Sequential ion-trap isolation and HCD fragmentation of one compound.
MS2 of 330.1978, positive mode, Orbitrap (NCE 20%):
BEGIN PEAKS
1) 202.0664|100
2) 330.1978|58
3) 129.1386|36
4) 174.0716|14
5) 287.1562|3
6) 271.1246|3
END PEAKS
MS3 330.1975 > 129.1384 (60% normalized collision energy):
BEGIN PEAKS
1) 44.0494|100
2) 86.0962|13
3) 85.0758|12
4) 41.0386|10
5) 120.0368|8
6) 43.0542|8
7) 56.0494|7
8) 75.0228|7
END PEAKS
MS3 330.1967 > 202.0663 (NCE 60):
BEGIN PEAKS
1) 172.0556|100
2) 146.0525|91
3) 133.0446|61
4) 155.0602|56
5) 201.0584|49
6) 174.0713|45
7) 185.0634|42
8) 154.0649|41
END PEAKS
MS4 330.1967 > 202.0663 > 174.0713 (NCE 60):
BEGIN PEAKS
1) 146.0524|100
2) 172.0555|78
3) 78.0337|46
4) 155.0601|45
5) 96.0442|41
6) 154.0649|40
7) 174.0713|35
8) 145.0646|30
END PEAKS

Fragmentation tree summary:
C19H25FN3O+ -(C12H8FNO)-> C7H17N2+
C19H25FN3O+ -(C7H16N2)-> C12H9FNO+ -(CO)-> C11H9FN+
Adduct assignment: [M+H]+
Give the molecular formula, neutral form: C19H24FN3O
Structure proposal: CCCN1CCN(C(=O)Cc2cccn2-c2ccc(F)cc2)CC1
Substance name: 2-[1-(4-FLUOROPHENYL)-1H-PYRROL-2-YL]-1-(4-PROPYLPIPERAZIN-1-YL)ETHAN-1-ONE
